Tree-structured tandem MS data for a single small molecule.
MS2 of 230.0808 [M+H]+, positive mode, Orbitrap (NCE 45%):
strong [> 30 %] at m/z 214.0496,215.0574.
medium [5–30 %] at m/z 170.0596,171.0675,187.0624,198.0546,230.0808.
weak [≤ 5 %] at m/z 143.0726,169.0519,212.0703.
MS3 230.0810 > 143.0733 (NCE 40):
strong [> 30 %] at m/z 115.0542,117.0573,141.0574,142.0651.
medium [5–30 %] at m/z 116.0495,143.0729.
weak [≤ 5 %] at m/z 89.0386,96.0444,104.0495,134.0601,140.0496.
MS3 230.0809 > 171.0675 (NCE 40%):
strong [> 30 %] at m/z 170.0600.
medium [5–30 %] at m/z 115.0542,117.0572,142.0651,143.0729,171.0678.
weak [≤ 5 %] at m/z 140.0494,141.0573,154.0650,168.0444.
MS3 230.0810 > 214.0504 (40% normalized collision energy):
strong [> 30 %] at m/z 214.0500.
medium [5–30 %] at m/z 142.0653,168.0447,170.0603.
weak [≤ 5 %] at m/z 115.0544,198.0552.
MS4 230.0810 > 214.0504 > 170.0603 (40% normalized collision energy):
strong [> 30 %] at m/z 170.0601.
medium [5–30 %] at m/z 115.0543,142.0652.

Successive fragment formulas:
C13H12NO3+ -(C3H3O3)-> C10H9N+
C13H12NO3+ -(C2H3O2)-> C11H9NO+
C13H12NO3+ -(CH4)-> C12H8NO3+ -(CO2)-> C11H8NO+
Best-fit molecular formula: C13H11NO3
Propose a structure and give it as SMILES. COc1ccc(C(=O)O)cc1-c1ccccn1
